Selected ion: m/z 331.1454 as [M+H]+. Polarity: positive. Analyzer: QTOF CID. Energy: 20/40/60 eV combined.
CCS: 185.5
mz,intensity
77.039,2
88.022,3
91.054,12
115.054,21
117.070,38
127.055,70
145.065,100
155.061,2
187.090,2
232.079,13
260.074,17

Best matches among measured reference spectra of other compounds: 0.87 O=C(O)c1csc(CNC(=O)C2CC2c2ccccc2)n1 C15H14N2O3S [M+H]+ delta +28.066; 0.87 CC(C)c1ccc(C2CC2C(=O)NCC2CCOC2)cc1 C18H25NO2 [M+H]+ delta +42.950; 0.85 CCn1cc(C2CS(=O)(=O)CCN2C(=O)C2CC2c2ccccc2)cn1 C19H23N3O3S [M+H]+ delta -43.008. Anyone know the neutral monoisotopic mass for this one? 330.1402. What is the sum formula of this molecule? C18H22N2O2S. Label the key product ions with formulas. 145.065 C10H9O+; 127.055 C10H7+; 117.070 C9H9+. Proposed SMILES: O=C(NCC1CC1)C1CSCN1C(=O)C1CC1c1ccccc1.
